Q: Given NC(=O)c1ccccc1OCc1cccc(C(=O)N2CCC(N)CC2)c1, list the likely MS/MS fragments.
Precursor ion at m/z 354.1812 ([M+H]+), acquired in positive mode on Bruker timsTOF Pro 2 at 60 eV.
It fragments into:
mz:91.055 int:100
mz:119.050 int:59
mz:82.066 int:8
mz:134.061 int:6
CCS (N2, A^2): 178.4
